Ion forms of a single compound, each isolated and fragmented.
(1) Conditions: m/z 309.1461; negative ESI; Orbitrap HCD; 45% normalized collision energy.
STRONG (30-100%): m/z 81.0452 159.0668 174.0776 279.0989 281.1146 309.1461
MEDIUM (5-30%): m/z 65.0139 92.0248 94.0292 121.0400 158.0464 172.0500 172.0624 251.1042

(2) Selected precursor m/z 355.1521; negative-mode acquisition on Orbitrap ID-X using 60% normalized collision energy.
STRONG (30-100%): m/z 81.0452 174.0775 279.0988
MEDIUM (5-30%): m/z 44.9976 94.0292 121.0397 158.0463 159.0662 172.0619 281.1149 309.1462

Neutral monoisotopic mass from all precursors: 310.1534 from 309.1461 as [M-H]-; 310.1539 from 355.1521 as [M+HCOO]-.
{"formula": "C16H18N6O", "fragments": "from the [M+HCOO]- precursor, 309.1462 C16H17N6O-; 281.1149 C14H13N6O-; 279.0988 C14H11N6O-; 94.0292 C5H4NO-; 81.0452 C4H5N2-", "smiles": "CCOc1ccc(CNc2cc(-n3ccnc3C)ncn2)cn1"}
